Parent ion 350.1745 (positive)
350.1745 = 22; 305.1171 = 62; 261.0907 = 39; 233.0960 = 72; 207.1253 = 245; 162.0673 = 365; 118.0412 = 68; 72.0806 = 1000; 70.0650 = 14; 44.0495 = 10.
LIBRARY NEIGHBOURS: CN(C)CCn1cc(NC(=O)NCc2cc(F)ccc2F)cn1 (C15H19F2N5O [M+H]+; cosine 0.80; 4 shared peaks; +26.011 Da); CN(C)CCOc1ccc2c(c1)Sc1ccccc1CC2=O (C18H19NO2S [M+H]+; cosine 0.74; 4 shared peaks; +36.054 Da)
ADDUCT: [M+H]+
NEUTRAL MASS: 349.1678
FORMULA: C22H23NO3
PRECURSOR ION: C22H24NO3+
FRAGMENTS: 233.0960 C17H13O+, 207.1253 C12H17NO2+, 162.0673 C10H10O2+, 118.0412 C8H6O+, 72.0806 C4H10N+
SMILES: CN(C)CCOC(=O)c1ccc(COc2cccc3ccccc23)cc1
NAME: 2-(dimethylamino)ethyl 4-[(1-naphthyloxy)methyl]benzoate
INSTRUMENT: Orbitrap ID-X
COLLISION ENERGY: NCE 30%
